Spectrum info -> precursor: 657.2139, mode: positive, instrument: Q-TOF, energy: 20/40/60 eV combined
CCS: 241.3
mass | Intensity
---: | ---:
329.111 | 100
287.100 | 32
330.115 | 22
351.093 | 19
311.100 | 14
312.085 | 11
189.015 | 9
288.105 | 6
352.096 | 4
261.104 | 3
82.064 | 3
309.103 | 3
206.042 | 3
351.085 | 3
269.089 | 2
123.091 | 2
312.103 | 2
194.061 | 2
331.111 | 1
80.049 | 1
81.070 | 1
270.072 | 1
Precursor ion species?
[2M+H]+
So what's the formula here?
C15H15F3N2O3
Peak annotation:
329.111 C15H16F3N2O3+; 311.100 C15H14F3N2O2+; 287.100 C13H14F3N2O2+
Elucidated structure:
O=C1CC2CCC(CN1)N2C(=O)c1cc(OC(F)F)ccc1F
Putative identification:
9-[5-(difluoromethoxy)-2-fluorobenzoyl]-3,9-diazabicyclo[4.2.1]nonan-4-one
